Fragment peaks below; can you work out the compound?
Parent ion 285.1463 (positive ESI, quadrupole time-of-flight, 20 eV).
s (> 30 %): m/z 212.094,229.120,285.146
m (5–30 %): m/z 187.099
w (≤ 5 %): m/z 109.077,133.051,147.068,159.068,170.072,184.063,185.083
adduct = [M+H]+
neutral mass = 284.1386
precursor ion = C14H17N6O+
fragments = 229.120 C11H13N6+; 212.094 C11H10N5+; 187.099 C10H11N4+
formula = C14H16N6O
smiles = C1CCC(c2noc(CC)n2)CN1c1nccnc1C#N
name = 3-[3-(5-ethyl-1,2,4-oxadiazol-3-yl)piperidin-1-yl]pyrazine-2-carbonitrile
